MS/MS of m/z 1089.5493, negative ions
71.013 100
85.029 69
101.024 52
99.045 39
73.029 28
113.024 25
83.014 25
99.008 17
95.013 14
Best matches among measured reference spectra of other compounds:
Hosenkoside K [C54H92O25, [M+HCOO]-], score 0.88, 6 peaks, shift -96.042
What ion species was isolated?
[M+HCOO]-
Identify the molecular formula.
C52H84O21
Major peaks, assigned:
101.024 C4H5O3-; 85.029 C4H5O2-; 71.013 C3H3O2-
NP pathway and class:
Terpenoids; Steroids
What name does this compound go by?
Hoodigoside O
Connectivity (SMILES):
CC=C(C)C(=O)OC1C(C)OC(OC2C(C)OC(OC3CCC4(C)C(=CCC5C4CCC4(C)C(C(C)OC6OC(COC7OC(CO)C(O)C(O)C7O)C(O)C(O)C6O)CCC54O)C3)CC2OC)C(O)C1OC
Instrument:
Orbitrap ID-X
Energy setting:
NCE 60%
